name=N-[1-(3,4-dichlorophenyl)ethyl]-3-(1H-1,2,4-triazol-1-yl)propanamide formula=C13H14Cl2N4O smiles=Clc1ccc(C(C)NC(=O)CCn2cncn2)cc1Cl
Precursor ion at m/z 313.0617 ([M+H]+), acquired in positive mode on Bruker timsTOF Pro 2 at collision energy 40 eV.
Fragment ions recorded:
30-100% | 172.993 [C8H7Cl2+]
5-30% | 72.046 [C3H6NO+] / 102.047 [C8H6+] / 137.016 [C8H6Cl+]
0-5% | 101.039 [C8H5+]
CCS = 161.0
